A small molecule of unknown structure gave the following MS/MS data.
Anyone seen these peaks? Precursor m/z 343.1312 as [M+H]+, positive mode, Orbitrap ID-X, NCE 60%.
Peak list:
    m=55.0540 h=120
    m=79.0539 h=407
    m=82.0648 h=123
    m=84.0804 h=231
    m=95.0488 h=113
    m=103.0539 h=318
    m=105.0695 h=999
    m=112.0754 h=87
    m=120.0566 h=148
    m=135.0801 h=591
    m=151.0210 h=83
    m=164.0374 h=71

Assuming [M+H]+, subtracting the adduct gives 343.1312 - 1.0073 = 342.1239 Da for the neutral.
Formula: C15H22N2O5S, -3.0 ppm, RDBE 6 (one of 39 candidates at 5 ppm).
Assign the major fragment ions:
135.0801 C9H11O+, loss of C6H12N2O4S
105.0695 C8H9+, loss of C7H14N2O5S
103.0539 C8H7+, loss of C7H16N2O5S
84.0804 C5H10N+, loss of C10H13NO5S; tetrahydropyridinium (piperidine type)
79.0539 C6H7+, loss of C9H16N2O5S
Rough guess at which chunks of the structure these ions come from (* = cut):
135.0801 *CCc1cccc(OC)c1
105.0695 *CCc1cccc(*)c1
103.0539 *CCc1cccc(*)c1
84.0804 *C1CCN(*)CC1
Confirmed: c1(OC)cccc(CCNS(=O)(=O)N2CCC(C(=O)O)CC2)c1 (C15H22N2O5S).
